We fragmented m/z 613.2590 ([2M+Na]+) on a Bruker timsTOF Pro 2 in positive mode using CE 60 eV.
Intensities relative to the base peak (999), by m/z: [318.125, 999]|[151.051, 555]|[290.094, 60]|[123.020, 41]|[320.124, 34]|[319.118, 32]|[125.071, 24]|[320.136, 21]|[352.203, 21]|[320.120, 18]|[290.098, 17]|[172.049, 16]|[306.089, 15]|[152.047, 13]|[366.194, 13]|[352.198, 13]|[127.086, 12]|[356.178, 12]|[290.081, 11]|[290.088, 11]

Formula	C14H21N3O2S
Smiles	CCSC1CCCC1NC(=O)c1cnn2c1OCCC2
